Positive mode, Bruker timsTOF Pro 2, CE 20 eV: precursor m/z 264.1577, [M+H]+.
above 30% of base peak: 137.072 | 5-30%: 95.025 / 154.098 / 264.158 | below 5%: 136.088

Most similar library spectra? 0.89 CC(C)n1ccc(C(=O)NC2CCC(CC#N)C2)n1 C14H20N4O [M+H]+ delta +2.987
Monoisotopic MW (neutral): 263.1495
Possible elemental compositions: C8H18FN7O2 (-0.7 ppm), C11H17N7O (+3.7 ppm), C13H23F2NS (-5.7 ppm), C6H17F4N7 (+8.6 ppm); 12 CHNOPSFCl formulas within 10 ppm
Molecular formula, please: C11H17N7O
Compound: 1-(propan-2-yl)-N-[2-(1H-1,2,3,4-tetrazol-5-yl)propan-2-yl]-1H-pyrazole-3-carboxamide
Suggested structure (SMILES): CC(C)n1ccc(C(=O)NC(C)(C)c2nnn[nH]2)n1
